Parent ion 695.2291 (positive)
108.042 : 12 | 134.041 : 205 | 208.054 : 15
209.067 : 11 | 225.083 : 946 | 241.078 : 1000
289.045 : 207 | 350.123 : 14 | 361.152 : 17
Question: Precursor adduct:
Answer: [2M+H]+
Question: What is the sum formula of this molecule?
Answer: C17H18FN3O2S
Question: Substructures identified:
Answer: aniline nitrogen, nitrile, sulfonamide, benzene ring, aryl fluoride
Question: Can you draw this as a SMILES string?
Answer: CC(C)NS(=O)(=O)c1ccc(NCc2cc(C#N)ccc2F)cc1
Question: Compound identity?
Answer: 4-{[(5-cyano-2-fluorophenyl)methyl]amino}-N-(propan-2-yl)benzene-1-sulfonamide
Question: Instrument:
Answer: Bruker timsTOF Pro 2
Question: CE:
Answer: 60 eV
Question: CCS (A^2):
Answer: 249.4
